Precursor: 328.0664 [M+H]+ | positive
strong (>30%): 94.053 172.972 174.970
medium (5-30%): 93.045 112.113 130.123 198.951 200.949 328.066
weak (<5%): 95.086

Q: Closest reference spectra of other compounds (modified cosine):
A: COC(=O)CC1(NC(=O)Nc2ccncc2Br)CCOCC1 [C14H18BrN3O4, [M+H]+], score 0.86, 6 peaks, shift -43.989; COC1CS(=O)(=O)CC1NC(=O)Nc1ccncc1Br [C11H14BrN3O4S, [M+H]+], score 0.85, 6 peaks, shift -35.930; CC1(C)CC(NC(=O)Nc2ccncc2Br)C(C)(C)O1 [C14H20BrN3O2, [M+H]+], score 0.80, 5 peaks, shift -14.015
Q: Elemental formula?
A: C13H18BrN3O2
Q: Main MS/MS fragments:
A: 172.972 C5H6BrN2+; 130.123 C7H16NO+; 94.053 C5H6N2+
Q: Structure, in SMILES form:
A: O=C(NCC1(O)CCCCC1)Nc1ccncc1Br
Q: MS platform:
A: Bruker timsTOF Pro 2
Q: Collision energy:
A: 20/40/60 eV combined
Q: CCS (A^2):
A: 169.5
